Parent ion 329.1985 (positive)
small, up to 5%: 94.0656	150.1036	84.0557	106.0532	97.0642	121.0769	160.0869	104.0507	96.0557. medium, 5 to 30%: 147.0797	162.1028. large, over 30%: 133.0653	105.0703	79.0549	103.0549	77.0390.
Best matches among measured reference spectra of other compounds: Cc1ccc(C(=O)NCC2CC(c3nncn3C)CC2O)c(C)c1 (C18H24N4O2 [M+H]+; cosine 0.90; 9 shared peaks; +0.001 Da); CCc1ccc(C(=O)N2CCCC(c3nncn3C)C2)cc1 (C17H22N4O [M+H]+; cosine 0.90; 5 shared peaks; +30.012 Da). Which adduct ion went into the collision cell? [M+H]+. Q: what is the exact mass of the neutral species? 328.1899. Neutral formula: C18H24N4O2. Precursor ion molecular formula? C18H25N4O2+. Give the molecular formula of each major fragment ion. 133.0653 C9H9O+; 105.0703 C8H9+; 79.0549 C6H7+. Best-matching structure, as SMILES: C1C(c2nnc(C)[nH]2)CC(O)C1CNC(=O)c1ccc(CC)cc1. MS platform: Bruker timsTOF Pro 2. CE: 60 eV. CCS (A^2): 185.0.
